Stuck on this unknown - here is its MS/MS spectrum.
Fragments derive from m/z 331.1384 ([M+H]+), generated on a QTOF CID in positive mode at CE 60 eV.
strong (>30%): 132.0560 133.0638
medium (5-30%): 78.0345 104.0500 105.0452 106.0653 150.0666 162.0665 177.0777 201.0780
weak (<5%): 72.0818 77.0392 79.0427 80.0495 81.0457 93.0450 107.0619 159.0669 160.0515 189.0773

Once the [M+H]+ adduct is accounted for, M = 331.1384 - 1.0073 = 330.1311 Da.
Formula: C14H17F3N4O2, +2.3 ppm, RDBE 7 (one of 58 candidates at 10 ppm).
Identify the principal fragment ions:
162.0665 C8H8N3O+, loss of C6H10F3NO
132.0560 C7H6N3+, loss of C7H12F3NO2
Suggested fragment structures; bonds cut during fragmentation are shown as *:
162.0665 *C(=O)c1cnc2n[nH]c(C)c2c1
132.0560 *c1cnc2n[nH]c(C)c2c1
Solution: 3-methyl-N-[(2S,3S)-1,1,1-trifluoro-2-hydroxy-4-methylpentan-3-yl]-2H-pyrazolo[3,4-b]pyridine-5-carboxamide (C14H17F3N4O2), SMILES N(C(=O)c1cnc2n[nH]c(C)c2c1)C(C(C)C)C(O)C(F)(F)F.
